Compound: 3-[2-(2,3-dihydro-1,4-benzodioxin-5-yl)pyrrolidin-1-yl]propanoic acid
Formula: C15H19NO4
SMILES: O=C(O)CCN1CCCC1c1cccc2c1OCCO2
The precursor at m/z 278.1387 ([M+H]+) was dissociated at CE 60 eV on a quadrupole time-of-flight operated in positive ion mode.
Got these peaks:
# m/e	abundance
77.039	372
79.054	158
89.039	160
90.047	338
91.054	705
103.055	222
105.070	400
115.055	1000
117.070	467
118.042	893
127.055	260
128.062	259
131.049	267
145.065	198
149.060	338
174.068	332
CCS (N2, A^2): 158.7
